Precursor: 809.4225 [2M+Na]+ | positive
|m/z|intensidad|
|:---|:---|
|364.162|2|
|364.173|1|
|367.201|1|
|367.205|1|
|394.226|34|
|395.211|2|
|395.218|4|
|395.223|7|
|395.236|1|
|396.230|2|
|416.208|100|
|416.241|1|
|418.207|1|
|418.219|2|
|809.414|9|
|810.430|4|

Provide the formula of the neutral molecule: C22H27N5O2
MS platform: Bruker timsTOF Pro 2
CE: 20 eV
Collision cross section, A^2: 268.8
